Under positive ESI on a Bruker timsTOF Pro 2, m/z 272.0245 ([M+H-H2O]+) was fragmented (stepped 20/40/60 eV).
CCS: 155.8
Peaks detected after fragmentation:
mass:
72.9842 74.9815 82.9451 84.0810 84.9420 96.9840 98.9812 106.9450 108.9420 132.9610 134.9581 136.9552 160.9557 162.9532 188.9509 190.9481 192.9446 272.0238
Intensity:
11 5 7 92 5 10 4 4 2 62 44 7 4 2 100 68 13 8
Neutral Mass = 289.0272
Fragments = 188.9509 C7H3Cl2O2+; 132.9610 C5H3Cl2+; 84.0810 C5H10N+
Formula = C12H13Cl2NO3
Smiles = c1c(Cl)cc(C(=O)NC2(C(C)O)CC2)c(O)c1Cl
Name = 3,5-dichloro-2-hydroxy-N-[1-(1-hydroxyethyl)cyclopropyl]benzamide
